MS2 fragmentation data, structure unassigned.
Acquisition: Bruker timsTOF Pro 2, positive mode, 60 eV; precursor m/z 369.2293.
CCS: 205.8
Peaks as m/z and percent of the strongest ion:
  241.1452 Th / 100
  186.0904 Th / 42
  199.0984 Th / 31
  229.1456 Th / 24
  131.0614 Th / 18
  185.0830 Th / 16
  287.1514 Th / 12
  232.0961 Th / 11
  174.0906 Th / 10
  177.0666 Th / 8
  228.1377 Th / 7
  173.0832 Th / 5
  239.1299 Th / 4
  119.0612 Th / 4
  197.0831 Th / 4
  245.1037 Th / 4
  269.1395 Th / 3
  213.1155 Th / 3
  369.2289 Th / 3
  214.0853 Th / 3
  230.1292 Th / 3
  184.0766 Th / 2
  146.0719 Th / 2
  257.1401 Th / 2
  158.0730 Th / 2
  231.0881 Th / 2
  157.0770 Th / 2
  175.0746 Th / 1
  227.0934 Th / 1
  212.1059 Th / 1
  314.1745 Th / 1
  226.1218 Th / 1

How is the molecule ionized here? [M+H]+
What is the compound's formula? C21H28N4O2
In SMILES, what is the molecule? O=C(COC1CCCCC1)Nc1ccc(-c2nnc3n2CCCCC3)cc1
